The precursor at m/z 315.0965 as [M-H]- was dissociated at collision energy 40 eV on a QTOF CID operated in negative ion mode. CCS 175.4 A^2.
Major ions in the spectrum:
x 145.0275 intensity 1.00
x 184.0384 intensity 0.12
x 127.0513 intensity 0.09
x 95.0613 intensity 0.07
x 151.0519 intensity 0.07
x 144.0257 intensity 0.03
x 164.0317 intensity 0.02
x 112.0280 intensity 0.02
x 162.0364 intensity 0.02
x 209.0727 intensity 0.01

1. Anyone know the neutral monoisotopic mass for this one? 316.1035
2. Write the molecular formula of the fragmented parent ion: C14H14F3N2O3-
3. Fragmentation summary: 184.0384 C9H5F3N-; 145.0275 C7H4F3-; 127.0513 C5H7N2O2-; 95.0613 C5H7N2-
4. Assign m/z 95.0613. C5H7N2-
5. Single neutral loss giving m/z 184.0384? C5H9NO3
6. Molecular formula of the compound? C14H15F3N2O3
7. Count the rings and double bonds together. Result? 7
8. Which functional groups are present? amide, alcohol, benzene ring, trifluoromethyl
9. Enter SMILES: CC1(O)CN(C(=O)CNC(=O)c2ccccc2C(F)(F)F)C1
